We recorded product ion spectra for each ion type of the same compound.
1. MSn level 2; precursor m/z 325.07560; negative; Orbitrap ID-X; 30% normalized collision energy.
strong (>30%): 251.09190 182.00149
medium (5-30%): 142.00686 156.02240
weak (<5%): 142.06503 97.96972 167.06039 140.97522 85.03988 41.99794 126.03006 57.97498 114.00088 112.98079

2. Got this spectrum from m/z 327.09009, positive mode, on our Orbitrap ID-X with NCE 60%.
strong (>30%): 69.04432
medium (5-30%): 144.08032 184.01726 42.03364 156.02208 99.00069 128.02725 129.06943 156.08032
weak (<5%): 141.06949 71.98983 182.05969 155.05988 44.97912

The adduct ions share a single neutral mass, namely 326.0829 from 325.07560 as [M-H]-, 326.0828 from 327.09009 as [M+H]+.
Candidate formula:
C16H14N4O2S
What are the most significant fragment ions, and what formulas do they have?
from the [M-H]- precursor, 182.00149 C6H4N3O2S-; 156.02240 C5H6N3OS-; 142.00686 C4H4N3OS-
Elucidated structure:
Cc1n[nH]c(SCC(=O)Nc2ccc3ccccc3c2)nc1=O
